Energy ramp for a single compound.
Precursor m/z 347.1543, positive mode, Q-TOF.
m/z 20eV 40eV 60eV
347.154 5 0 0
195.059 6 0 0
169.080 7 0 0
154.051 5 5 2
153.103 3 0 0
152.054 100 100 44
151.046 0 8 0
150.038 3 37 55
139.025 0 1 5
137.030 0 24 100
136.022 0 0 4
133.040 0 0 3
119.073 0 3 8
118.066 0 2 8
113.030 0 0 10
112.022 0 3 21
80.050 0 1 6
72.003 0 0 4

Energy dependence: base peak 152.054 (C8H10NS+) at low CE -> 137.030 (C7H7NS+) at high CE.
- How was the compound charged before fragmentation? [M+H]+
- Note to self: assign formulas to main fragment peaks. 152.054 C8H10NS+; 150.038 C8H8NS+; 137.030 C7H7NS+; 113.030 C5H7NS+; 112.022 C5H6NS+
- What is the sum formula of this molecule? C17H22N4O2S
- Canonical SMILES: CCOc1cc(CNC(=O)NC(c2nc(C)cs2)C2CC2)ccn1
